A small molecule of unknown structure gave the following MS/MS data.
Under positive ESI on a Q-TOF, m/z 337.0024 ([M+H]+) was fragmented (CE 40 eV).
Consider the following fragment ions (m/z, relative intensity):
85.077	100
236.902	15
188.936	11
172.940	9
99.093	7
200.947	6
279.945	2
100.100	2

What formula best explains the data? C11H14BrFN2O2S. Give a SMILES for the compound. CC1CNCCN1S(=O)(=O)c1ccc(F)cc1Br.
